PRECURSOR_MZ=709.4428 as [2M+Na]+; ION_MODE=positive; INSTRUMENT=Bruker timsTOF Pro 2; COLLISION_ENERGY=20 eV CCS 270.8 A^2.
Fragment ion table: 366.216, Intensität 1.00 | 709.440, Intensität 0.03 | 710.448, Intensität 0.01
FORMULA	C20H29N3O2
FRAGMENTS	366.216 C20H29N3NaO2+
